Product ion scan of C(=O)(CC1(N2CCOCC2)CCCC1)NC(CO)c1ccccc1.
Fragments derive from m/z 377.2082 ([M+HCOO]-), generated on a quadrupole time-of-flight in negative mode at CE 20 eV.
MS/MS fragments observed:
mid: 301.1922 [C18H25N2O2-] | high: 331.2027 [C19H27N2O3-]	214.1241 [C14H16NO-]
